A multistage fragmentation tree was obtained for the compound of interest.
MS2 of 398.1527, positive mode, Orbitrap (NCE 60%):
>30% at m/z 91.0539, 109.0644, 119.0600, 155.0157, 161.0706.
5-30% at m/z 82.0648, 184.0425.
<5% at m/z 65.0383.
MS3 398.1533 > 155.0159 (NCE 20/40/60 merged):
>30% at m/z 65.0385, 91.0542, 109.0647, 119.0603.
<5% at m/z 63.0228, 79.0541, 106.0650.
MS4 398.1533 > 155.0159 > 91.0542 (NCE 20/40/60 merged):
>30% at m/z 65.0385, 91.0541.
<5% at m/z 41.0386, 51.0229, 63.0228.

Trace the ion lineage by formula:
C21H24N3O3S+ -(C14H17N3O)-> C7H7O2S+ -(O2S)-> C7H7+
ADDUCT: [M+H]+
FORMULA: C21H23N3O3S
SMILES: Cc1ccc(S(=O)(=O)N2CCC(n3cnc4ccc(C)cc4c3=O)CC2)cc1
NAME: 6-METHYL-3-[1-(4-METHYLBENZENESULFONYL)PIPERIDIN-4-YL]-3,4-DIHYDROQUINAZOLIN-4-ONE
